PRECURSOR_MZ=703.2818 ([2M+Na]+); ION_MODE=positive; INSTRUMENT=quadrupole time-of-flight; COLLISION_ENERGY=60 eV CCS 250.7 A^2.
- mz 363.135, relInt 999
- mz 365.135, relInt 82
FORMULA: C16H24N2O4S
